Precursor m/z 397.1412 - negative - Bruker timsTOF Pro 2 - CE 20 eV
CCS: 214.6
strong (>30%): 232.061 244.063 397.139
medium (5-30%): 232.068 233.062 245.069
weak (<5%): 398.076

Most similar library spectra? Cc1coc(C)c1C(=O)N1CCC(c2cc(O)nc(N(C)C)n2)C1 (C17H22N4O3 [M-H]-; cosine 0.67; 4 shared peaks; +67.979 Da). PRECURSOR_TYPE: [M-H]-. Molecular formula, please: C21H22N2O6. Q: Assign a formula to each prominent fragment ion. 244.063 C13H10NO4-, 232.061 C12H10NO4-. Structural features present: carboxylic acid, amide, lactam, methoxy, benzene ring. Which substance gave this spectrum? 3-({[1-(3,4-dimethoxyphenyl)-5-oxopyrrolidin-3-yl]formamido}methyl)benzoic acid. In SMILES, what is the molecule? COc1ccc(N2CC(C(=O)NCc3cccc(C(=O)O)c3)CC2=O)cc1OC.
